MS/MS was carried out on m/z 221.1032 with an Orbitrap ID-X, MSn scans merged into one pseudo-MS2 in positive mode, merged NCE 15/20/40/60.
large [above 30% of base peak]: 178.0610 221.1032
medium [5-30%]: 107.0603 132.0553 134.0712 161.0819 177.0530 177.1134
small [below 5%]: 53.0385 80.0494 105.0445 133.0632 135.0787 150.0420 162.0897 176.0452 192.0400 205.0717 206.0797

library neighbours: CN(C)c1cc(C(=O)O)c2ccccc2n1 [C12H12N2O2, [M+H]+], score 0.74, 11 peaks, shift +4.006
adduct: [M+H]+
candidate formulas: C10H12N4O2 (-0.5 ppm), C10H20OS2 (+1.7 ppm), C5H13ClN8 (+3.4 ppm)
formula: C10H12N4O2
smiles: CN(C)c1ncnc2c1cc(C(=O)O)n2C
